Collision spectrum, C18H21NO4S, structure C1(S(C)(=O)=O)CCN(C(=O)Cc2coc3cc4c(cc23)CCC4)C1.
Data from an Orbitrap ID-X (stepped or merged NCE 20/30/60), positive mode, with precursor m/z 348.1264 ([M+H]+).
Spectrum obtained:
Ion m/z;int
70.0650;207
71.0728;43
115.0541;37
128.0619;57
143.0853;46
150.0580;963
171.0802;1000
194.0478;46
199.0750;41
348.1260;306
